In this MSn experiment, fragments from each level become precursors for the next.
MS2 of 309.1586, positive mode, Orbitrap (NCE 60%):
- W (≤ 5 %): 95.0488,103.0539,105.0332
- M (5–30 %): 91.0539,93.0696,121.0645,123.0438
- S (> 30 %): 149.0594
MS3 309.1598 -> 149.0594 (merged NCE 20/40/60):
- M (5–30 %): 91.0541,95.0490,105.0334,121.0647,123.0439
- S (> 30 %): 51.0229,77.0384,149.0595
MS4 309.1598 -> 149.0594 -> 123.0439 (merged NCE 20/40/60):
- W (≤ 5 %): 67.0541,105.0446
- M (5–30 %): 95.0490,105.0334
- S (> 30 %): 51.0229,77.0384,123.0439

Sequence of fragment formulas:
C19H21N2O2+ -(C10H12N2)-> C9H9O2+ -(C2H2)-> C7H7O2+
Q: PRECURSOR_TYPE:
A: [M+H]+
Q: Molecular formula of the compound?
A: C19H20N2O2
Q: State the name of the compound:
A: N-(2,3-dihydro-1,4-benzodioxin-6-ylmethyl)-2-(1H-indol-3-yl)ethanamine
Q: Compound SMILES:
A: c1cc(CNCCc2c[nH]c3ccccc23)cc2c1OCCO2
